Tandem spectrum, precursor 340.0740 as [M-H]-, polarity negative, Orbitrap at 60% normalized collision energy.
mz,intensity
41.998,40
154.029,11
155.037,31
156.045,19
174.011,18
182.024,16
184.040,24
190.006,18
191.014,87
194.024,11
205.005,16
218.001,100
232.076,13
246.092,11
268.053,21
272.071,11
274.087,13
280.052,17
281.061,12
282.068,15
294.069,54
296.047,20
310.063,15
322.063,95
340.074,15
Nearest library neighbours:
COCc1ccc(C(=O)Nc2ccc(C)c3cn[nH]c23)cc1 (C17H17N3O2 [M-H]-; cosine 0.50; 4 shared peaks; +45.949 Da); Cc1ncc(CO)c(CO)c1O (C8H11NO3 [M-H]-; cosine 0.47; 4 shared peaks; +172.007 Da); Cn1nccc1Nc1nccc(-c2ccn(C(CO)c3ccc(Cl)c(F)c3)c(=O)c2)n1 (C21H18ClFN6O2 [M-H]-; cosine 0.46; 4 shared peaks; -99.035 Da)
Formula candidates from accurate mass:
C19H16ClNO3 (-1.7 ppm), C14H25Cl2NS2 (+2.1 ppm), C20H11F4N (-4.4 ppm), C13H21Cl2NO5 (+4.7 ppm); 46 CHNOPSFCl formulas within 5 ppm
So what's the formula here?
C19H16ClNO3
Which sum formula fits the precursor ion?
C19H15ClNO3-
Losses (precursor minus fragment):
H2O (water) to 322.063
Are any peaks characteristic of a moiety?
41.998 = cyanate
Note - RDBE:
12
Assigned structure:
Cc1cccc(C(=O)Nc2ccc(-c3ccc(CO)o3)c(Cl)c2)c1
